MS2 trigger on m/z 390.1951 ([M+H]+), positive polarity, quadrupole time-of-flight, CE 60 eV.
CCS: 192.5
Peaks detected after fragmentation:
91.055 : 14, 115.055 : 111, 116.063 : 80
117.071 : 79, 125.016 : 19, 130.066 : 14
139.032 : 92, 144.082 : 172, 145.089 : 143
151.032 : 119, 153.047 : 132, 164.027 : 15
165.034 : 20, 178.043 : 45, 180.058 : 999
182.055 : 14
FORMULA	C21H28ClN3O2
SMILES	O=C(CN1CCc2cc(Cl)ccc2C1)N1CCC(C(=O)N2CCCC2)CC1
